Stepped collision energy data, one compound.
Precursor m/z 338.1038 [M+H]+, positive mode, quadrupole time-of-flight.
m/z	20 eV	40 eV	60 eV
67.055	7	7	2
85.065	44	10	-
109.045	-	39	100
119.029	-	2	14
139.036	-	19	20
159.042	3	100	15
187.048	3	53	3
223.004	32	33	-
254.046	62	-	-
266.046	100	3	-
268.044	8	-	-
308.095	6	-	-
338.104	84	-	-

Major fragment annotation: 266.046 C10H11F3NO2S+; 254.046 C9H11F3NO2S+; 223.004 C8H6F3O2S+; 159.042 C8H6F3+; 139.036 C8H5F2+; 119.029 C8H4F+; 85.065 C5H9O+
From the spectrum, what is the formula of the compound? C14H18F3NO3S
Canonical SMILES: CN(CC1CCOC1)S(=O)(=O)c1ccc(CC(F)(F)F)cc1
